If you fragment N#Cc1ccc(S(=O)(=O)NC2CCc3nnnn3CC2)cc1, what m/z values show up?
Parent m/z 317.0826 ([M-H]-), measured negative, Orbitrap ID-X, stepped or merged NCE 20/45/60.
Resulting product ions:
Tall: 102.0344 [C7H4N-]	118.0293	317.0827 [C13H13N6O2S-]
Medium: 116.0500	117.0453	165.9962 [C7H4NO2S-]	181.0071 [C7H5N2O2S-]
Short: 41.0141	44.9977	143.0608	146.0242	171.0923	253.1208
